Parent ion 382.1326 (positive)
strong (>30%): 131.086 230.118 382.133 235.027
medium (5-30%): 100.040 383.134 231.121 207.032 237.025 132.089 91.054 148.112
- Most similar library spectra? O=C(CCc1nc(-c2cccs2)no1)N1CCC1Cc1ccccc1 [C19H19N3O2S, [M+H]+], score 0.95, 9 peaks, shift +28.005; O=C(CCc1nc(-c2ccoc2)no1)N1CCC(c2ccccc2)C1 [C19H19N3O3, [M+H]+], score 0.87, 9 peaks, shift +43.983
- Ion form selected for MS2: [M+H]+
- Anyone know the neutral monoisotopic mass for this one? 381.1244
- Which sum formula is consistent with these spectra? C21H20ClN3O2
- Assign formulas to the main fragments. 235.027 C11H8ClN2O2+, 207.032 C10H8ClN2O+, 148.112 C10H14N+, 131.086 C10H11+, 91.054 C7H7+
- Proposed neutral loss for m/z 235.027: C10H13N
- Output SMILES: O=C(CCc1nc(-c2ccc(Cl)cc2)no1)N1CCC1Cc1ccccc1
- Instrument: Bruker timsTOF Pro 2
- Collision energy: 20 eV
- CCS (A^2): 194.0
